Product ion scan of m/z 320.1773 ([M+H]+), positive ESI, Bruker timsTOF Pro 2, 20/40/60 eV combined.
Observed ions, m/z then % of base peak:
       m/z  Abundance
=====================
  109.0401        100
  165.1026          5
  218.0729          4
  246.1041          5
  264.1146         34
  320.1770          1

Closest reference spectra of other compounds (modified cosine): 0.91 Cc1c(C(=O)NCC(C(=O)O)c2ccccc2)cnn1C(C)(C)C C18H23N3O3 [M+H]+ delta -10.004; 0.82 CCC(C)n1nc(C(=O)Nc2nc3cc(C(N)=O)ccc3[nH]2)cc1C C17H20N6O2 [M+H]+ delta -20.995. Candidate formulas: C18H26NO2P (-0.3 ppm), C17H22FN3O2 (+1.3 ppm), C12H25N5O3S (+6.9 ppm); 21 CHNOPSFCl formulas within 10 ppm. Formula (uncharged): C17H22FN3O2. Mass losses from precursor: C4H8 (butene) to 264.1146. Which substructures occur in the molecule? amide; benzene ring; pyrazole; aryl fluoride. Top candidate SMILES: c1c(F)ccc(OCC)c1NC(=O)c1cc(C)n(C(C)(C)C)n1.
